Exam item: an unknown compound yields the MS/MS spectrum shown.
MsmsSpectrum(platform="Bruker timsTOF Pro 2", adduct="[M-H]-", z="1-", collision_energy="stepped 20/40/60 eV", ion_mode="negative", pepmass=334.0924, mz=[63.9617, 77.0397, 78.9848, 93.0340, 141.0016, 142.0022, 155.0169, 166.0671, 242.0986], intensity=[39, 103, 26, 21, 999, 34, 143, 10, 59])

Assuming [M-H]-, subtracting the adduct gives 334.0924 + 1.0073 = 335.0997 Da for the neutral.
formula_candidates=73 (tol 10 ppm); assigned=C17H18FNO3S; error=+1.6 ppm; rdbe=9
My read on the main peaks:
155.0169 C7H7O2S-, loss of C10H10FNO
141.0016 C6H5O2S-, loss of C11H12FNO
77.0397 C6H5-, loss of C11H12FNO3S
63.9617 O2S-, loss of C17H17FNO
Substructures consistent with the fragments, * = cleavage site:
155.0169 *CS(=O)(=O)c1ccccc1
141.0016 *S(=O)(=O)c1ccccc1
77.0397 *c1ccccc1
Taken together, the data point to N-[2-(benzenesulfonyl)ethyl]-3-(3-fluorophenyl)propanamide (C17H18FNO3S; O=C(CCc1cccc(F)c1)NCCS(=O)(=O)c1ccccc1).
